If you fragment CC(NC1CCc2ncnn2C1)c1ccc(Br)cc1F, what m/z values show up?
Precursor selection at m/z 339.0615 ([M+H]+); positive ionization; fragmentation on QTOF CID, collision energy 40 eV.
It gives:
#mz	Rel. Int.
84.0563	0.09
96.0564	0.20
122.0535	1.00
122.0720	0.27
139.0997	0.09
180.9652	0.02
200.9714	0.80
339.0646	0.03
Collision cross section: 169.7
